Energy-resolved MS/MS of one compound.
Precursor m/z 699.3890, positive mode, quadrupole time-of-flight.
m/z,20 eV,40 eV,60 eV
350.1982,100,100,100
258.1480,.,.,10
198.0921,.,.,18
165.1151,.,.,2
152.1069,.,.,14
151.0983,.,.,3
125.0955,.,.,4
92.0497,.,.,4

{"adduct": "[2M+H]+", "formula": "C20H23N5O", "smiles": "c1cccc(COc2ccc(CN3CCn4c(CC)nnc4C3)cc2)n1", "name": "2-{[4-({3-ethyl-5H,6H,7H,8H-[1,2,4]triazolo[4,3-a]pyrazin-7-yl}methyl)phenoxy]methyl}pyridine"}
